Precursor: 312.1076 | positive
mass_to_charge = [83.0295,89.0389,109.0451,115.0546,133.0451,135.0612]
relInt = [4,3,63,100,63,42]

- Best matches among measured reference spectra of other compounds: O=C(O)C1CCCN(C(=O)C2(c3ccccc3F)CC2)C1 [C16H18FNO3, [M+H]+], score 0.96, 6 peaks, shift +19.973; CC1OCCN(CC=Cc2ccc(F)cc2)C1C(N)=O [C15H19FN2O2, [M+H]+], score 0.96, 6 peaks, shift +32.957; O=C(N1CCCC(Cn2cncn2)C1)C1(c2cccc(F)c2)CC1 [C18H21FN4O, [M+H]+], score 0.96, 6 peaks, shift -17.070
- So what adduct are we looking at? [M+H]+
- Which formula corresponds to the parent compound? C15H18FNO3S
- Characteristic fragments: 109.0451 = fluorobenzyl
- Any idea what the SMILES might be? CC1C(NC(=O)C2(c3ccccc3F)CC2)CCS1(=O)=O
- MS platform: Bruker timsTOF Pro 2
- Which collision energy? 60 eV
- CCS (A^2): 167.2
